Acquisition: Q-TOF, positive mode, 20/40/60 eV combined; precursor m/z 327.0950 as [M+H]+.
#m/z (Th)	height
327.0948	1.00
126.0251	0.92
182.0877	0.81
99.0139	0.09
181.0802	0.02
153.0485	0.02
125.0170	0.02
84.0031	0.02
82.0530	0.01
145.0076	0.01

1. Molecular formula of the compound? C13H18N4O2S2
2. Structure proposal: CCC1CCc2nc(NS(=O)(=O)c3cnn(C)c3)sc2C1
3. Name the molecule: N-(6-ethyl-4,5,6,7-tetrahydro-1,3-benzothiazol-2-yl)-1-methyl-1H-pyrazole-4-sulfonamide
